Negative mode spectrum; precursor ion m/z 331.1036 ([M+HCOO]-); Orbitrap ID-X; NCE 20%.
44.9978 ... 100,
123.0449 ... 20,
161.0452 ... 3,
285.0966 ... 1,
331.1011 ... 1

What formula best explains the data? C13H18O7. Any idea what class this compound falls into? Carbohydrates and carbohydrate conjugates. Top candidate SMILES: OCc1ccc(OC2OC(CO)C(O)C(O)C2O)cc1. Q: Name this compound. Gastrodin. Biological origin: Gastrodia elata, Gymnadenia conopsea and others.
